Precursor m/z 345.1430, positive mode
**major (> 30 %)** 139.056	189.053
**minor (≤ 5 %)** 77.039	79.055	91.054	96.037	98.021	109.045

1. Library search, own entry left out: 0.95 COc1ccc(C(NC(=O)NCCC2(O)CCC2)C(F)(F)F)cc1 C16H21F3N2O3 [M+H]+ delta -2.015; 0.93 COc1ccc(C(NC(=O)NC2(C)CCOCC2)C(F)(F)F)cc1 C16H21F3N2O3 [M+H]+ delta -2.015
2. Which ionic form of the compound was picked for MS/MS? [M+H]+
3. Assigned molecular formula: C16H19F3N2O3
4. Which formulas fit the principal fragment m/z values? 189.053 C9H8F3O+, 91.054 C7H7+, 79.055 C6H7+
5. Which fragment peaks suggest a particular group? 91.054 = benzyl/tropylium, 77.039 = phenyl
6. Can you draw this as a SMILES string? COc1ccc(C(NC(=O)NC2CC3CCC2O3)C(F)(F)F)cc1
7. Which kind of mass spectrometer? Bruker timsTOF Pro 2
8. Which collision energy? 60 eV
9. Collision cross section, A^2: 175.7
